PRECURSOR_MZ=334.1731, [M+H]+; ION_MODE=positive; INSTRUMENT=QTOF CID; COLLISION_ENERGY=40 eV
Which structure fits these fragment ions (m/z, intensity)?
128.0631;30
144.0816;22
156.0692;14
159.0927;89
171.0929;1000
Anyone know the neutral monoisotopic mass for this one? 333.1653. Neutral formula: C18H21F2N3O. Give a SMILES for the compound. c1(CNC(=O)CC2CCC(F)(F)C2)ccc(-n2cccn2)cc1C.
